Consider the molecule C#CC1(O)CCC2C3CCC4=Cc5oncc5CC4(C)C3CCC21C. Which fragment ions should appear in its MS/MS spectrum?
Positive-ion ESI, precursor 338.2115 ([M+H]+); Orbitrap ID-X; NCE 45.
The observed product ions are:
148.0752: 1000 / 120.0803: 727 / 105.0694: 591 / 91.0538: 582 / 121.0643: 534 / 93.0694: 450 / 70.0647: 448 / 143.0851: 385 / 119.0851: 382 / 131.0851: 381 / 70.0283: 373 / 157.1007: 321
